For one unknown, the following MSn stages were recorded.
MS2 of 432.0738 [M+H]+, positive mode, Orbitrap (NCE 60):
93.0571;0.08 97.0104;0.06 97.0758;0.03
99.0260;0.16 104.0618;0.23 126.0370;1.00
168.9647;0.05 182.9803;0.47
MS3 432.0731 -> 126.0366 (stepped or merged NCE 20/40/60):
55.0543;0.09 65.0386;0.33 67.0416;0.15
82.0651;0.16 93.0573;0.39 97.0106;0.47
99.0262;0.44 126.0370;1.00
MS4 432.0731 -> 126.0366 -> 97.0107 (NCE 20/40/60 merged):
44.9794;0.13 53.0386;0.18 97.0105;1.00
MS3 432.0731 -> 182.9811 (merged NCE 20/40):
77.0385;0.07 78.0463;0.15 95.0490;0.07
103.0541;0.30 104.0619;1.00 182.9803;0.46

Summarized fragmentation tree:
C20H23BrN3OS+ -(C14H15BrN2O)-> C6H8NS+ -(CH3N)-> C5H5S+
C20H23BrN3OS+ -(C12H15N3OS)-> C8H8Br+
Question: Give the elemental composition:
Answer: C20H22BrN3OS
Question: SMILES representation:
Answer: C(CNC(=O)CCc1ccccc1Br)(c1cccs1)n1nc(C)cc1C
